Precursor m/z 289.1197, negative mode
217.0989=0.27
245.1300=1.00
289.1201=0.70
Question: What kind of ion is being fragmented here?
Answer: [M-H]-
Question: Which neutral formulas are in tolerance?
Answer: C15H24ClFS (-0.5 ppm), C15H18N2O4 (+1.1 ppm), C9H20F2N2O6 (-6.8 ppm); 28 CHNOPSFCl formulas within 10 ppm
Question: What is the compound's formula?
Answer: C15H18N2O4
Question: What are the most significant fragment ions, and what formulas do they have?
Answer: 245.1300 C14H17N2O2-; 217.0989 C12H13N2O2-
Question: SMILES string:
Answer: CCN1CCCN(C(=O)c2cccc(C(=O)O)c2)CC1=O
Question: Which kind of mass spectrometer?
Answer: Bruker timsTOF Pro 2
Question: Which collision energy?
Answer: 20 eV
Question: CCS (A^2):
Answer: 173.9
